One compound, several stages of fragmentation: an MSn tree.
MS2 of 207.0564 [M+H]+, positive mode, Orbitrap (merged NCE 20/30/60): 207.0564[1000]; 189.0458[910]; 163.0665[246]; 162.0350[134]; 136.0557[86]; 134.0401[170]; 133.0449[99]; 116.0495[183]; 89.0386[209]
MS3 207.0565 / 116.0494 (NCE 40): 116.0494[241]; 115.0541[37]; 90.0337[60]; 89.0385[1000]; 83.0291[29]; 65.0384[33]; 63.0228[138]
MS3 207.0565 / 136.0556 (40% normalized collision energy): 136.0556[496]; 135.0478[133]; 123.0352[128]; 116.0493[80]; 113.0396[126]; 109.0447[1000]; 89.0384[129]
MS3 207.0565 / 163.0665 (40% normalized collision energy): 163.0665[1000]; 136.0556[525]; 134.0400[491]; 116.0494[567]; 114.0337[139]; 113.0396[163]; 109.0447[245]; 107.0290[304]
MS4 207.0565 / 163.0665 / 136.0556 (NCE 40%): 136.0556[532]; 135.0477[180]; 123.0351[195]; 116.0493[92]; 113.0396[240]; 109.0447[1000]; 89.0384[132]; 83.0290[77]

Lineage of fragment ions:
C10H8FN2O2+, minus CO2 gives C9H8FN2+, minus CHN gives C8H7FN+
{"formula": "C10H7FN2O2", "name": "3-(2-FLUOROPHENYL)-1H-PYRAZOLE-4-CARBOXYLIC ACID", "smiles": "O=C(O)c1cn[nH]c1-c1ccccc1F"}
